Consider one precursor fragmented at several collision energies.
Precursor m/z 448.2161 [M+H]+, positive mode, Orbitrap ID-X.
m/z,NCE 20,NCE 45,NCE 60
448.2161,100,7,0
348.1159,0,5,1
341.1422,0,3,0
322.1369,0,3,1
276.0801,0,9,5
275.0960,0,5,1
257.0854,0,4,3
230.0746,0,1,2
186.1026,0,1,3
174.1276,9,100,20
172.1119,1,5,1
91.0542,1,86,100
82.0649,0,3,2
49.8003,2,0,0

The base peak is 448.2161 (C25H30N5OS+) when the collision energy is low and 91.0542 (C7H7+) when it is high.
{"fragments": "174.1276 C12H16N+, 91.0542 C7H7+", "formula": "C25H29N5OS", "smiles": "O=C(NC1CCN(Cc2ccccc2)CC1)c1csc(-c2ccc(N3CCCC3)nc2)n1", "name": "N-(1-BENZYLPIPERIDIN-4-YL)-2-[6-(PYRROLIDIN-1-YL)PYRIDIN-3-YL]-1,3-THIAZOLE-4-CARBOXAMIDE"}
